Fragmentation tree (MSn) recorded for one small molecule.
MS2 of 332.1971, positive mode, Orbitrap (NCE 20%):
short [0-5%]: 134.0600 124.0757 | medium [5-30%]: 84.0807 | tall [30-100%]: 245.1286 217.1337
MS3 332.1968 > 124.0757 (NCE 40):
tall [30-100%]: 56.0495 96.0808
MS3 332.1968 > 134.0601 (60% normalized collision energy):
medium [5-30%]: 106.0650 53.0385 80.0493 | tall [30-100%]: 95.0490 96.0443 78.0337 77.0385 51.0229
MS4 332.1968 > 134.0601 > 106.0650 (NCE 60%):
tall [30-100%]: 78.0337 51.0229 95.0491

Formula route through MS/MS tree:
C18H26N3O3+ -(C11H16N2O2)-> C7H10NO+
C18H26N3O3+ -(C10H18N2O2)-> C8H8NO+ -(CO)-> C7H8N+
1. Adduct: [M+H]+
2. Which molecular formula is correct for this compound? C18H25N3O3
3. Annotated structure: CC(C(=O)N1CCCCC1C(=O)N1CCOCC1)c1cccnc1
